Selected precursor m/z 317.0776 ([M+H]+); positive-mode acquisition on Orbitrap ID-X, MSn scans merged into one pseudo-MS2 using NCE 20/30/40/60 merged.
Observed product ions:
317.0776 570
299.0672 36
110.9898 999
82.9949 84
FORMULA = C16H16N2OS2
FRAGMENTS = 299.0672 C16H15N2S2+, 110.9898 C5H3OS+, 82.9949 C4H3S+
GROUPS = amide; benzene ring; thiophene; thiazole
SMILES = C(CCC)c1ccc2nc(NC(=O)c3cccs3)sc2c1
